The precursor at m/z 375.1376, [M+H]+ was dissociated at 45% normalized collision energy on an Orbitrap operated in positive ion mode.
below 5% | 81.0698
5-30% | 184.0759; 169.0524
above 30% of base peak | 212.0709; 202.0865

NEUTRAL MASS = 374.1300
FORMULA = C19H22N2O4S
FRAGMENTS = 212.0709 C13H10NO2+; 184.0759 C12H10NO+
RDBE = 10
SMILES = COc1ccc(-c2cncc(C(=O)NCC3CCS(=O)(=O)CC3)c2)cc1
